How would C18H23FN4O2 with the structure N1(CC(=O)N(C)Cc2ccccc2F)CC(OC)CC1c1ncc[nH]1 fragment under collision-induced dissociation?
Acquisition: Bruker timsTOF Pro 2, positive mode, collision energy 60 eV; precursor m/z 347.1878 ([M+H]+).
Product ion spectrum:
109.0452[100] C7H6F+
80.0498[9] C5H6N+
83.0294[5]
188.0877[3]
84.0446[3] C4H6NO+
119.0604[3] C7H7N2+
